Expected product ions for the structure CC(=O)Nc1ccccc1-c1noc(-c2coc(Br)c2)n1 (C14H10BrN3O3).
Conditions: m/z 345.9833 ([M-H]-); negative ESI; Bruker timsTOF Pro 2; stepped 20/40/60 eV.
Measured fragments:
# +++, 30-100%
78.920 [Br-]	159.057
# ++, 5-30%
188.919	345.984 [C14H9BrN3O3-]
CCS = 170.8
